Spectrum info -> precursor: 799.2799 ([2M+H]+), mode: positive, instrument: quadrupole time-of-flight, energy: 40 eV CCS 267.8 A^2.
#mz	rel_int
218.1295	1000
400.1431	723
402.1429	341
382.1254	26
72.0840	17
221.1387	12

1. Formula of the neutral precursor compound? C21H22ClN3O3
2. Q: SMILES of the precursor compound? COc1ccc(Cl)cc1CC(=O)N(Cc1nc2ccccc2c(=O)[nH]1)C(C)C
